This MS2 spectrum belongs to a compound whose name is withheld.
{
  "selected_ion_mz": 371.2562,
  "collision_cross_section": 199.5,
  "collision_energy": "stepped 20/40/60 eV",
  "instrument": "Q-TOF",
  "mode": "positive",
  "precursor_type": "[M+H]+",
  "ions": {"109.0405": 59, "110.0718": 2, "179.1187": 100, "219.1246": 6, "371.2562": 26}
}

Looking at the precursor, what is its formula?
C20H31N6O+
The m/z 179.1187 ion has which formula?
C10H15N2O+
Assigned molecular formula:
C20H30N6O
What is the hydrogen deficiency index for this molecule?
9
2D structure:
Cc1c(C(=O)N2CCC(N(C)c3cccnn3)CC2)cnn1CCC(C)C
Can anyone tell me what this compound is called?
N-methyl-N-{1-[5-methyl-1-(3-methylbutyl)-1H-pyrazole-4-carbonyl]piperidin-4-yl}pyridazin-3-amine
